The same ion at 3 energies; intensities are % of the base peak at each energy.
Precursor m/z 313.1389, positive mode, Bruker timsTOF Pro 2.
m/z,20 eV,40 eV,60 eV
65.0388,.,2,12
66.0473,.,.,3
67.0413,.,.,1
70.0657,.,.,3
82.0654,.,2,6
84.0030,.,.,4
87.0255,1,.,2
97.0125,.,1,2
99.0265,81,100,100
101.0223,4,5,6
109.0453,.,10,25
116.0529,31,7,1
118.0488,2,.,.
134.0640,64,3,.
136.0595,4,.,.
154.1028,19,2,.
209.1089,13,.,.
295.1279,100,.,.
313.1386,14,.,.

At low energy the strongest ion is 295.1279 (C15H20FN2OS+), but at high energy 99.0265 (C5H7S+) outgrows it.
{"adduct": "[M+H]+", "formula": "C15H21FN2O2S", "smiles": "O=C(NCCCc1cccc(F)c1)NCC1(O)CCSC1"}
